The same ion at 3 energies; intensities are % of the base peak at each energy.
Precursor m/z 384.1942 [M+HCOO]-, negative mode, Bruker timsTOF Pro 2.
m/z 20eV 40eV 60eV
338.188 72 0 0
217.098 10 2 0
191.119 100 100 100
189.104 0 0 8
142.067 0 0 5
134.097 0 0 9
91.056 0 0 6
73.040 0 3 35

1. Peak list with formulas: 338.188 C20H24N3O2-; 191.119 C11H15N2O-; 73.040 C2H5N2O-
2. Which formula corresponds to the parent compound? C20H25N3O2
3. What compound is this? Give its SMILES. Cc1ccc(CNC(=O)NCC(=O)NCCCc2ccccc2)cc1
